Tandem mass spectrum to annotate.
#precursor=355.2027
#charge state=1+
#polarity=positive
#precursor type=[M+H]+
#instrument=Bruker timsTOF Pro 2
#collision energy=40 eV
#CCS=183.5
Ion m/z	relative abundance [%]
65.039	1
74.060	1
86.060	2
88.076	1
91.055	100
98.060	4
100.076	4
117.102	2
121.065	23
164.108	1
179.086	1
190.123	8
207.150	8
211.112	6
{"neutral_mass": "354.1943", "precursor_ion": "C21H27N2O3+", "formula": "C21H26N2O3", "rdbe": "10", "smiles": "COc1ccc(CC(=O)NCC2CN(Cc3ccccc3)CCO2)cc1"}
